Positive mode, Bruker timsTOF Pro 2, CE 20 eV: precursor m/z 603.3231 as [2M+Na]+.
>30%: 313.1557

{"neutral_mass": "290.1664", "formula": "C13H26N2O3S", "fragments": "313.1557 C13H26N2NaO3S+", "rdbe": "2"}
